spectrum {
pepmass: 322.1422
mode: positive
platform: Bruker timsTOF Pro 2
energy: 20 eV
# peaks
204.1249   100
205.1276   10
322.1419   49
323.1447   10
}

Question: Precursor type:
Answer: [M+H]+
Question: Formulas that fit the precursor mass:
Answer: C15H19F4NO2 (-0.8 ppm), C16H15N7O (+3.5 ppm), C15H25ClFNOS (+6.2 ppm); 40 CHNOPSFCl formulas within 10 ppm
Question: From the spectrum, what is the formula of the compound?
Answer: C16H15N7O
Question: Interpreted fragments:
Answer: 204.1249 C10H14N5+
Question: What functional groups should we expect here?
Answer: amide; nitrile; pyrrolidine; imidazole
Question: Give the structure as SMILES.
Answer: N#Cc1c[nH]c(C(=O)N2CCC(Nc3ccc4nccn4n3)C2)c1
